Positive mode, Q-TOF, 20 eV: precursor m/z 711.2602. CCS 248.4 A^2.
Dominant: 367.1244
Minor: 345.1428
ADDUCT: [2M+Na]+
FORMULA: C16H19F3N2O3
